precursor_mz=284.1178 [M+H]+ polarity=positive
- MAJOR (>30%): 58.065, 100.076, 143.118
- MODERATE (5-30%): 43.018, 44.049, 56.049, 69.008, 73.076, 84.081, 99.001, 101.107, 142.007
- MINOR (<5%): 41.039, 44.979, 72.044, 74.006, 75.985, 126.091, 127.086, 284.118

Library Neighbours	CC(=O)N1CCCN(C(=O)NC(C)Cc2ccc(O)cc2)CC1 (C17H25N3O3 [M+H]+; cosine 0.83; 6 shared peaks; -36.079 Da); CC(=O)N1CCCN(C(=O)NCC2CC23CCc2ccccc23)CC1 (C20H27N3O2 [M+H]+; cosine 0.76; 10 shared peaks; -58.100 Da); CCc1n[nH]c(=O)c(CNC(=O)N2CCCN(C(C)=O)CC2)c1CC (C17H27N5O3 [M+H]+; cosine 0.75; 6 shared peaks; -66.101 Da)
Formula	C11H17N5O2S
Smiles	CC(=O)N1CCCN(C(=O)Nc2nnc(C)s2)CC1
Instrument	Orbitrap ID-X, MSn scans merged into one pseudo-MS2
Collision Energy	NCE 15/20/40/60 merged
